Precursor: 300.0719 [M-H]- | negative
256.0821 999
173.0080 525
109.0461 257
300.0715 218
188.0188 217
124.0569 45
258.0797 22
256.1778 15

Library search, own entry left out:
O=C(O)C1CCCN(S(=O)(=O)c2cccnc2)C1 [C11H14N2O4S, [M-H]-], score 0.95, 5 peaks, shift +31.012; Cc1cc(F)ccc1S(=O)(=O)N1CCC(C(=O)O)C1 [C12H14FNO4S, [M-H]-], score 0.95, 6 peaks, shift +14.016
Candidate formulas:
C13H16FNO4S (+2.6 ppm), C11H18F3NOS2 (+3.3 ppm), C11H19ClF2NO2P (-6.1 ppm); 43 CHNOPSFCl formulas within 10 ppm
Based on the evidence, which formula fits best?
C13H16FNO4S
Give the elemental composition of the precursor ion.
C13H15FNO4S-
Main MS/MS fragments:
256.0821 C12H15FNO2S-; 188.0188 C7H7FNO2S-; 173.0080 C7H6FO2S-; 109.0461 C7H6F-
Equivalents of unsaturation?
6
Translate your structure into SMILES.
Cc1cc(S(=O)(=O)N2CCC(C)(C(=O)O)C2)ccc1F
Instrument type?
Bruker timsTOF Pro 2
Collision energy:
stepped 20/40/60 eV
Collision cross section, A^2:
161.3
